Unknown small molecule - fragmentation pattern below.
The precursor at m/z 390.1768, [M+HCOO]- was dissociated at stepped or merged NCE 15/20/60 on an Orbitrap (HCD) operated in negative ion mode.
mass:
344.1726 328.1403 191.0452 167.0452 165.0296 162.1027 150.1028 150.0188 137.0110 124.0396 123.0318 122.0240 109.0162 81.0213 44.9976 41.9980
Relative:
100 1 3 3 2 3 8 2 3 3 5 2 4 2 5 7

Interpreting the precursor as [M+HCOO]- gives M = 390.1768 - 44.9982, i.e. 345.1786 Da.
Got 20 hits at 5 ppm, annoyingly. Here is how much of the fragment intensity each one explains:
C17H26ClF2N3 +0.8 ppm, 34%
C11H24N9O2P -1.3 ppm, 34%
C17H23N5O3 -4.3 ppm, 34%
Coverage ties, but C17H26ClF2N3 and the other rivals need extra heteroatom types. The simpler C17H23N5O3 is right (-4.3 ppm; RDBE 9).
Can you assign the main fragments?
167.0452 C7H7N2O3-, loss of C11H17N3O2
150.1028 C8H12N3-, loss of C10H12N2O5
124.0396 C6H6NO2-, loss of C12H18N4O3
41.9980 CNO-, loss of C17H24N4O4; cyanate
Best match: 3-[4-(5-ETHYL-4H-1,2,4-TRIAZOL-3-YL)PIPERIDINE-1-CARBONYL]-2,6-DIMETHOXYPYRIDINE (C17H23N5O3), SMILES CCc1nc(C2CCN(C(=O)c3ccc(OC)nc3OC)CC2)n[nH]1
